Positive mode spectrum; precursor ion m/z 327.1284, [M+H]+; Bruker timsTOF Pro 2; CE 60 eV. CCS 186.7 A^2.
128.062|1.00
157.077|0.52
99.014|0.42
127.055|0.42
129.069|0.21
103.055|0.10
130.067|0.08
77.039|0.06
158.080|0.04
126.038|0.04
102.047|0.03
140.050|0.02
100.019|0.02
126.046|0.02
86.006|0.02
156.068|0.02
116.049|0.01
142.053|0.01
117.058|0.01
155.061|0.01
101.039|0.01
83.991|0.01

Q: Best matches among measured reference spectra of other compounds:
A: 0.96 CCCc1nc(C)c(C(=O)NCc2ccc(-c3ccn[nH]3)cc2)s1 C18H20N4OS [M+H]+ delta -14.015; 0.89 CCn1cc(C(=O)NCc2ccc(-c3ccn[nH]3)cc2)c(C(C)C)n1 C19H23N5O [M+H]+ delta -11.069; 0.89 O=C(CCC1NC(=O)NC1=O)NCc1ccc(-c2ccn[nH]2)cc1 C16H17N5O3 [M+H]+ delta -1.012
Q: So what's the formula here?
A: C17H18N4OS
Q: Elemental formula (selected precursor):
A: C17H19N4OS+
Q: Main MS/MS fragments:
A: 157.077 C10H9N2+; 126.038 C6H8NS+; 99.014 C4H5NS+; 77.039 C6H5+
Q: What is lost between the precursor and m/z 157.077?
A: C7H10N2OS
Q: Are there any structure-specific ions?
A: 77.039 = phenyl
Q: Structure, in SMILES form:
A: CCCc1ncc(C(=O)NCc2ccc(-c3ccn[nH]3)cc2)s1
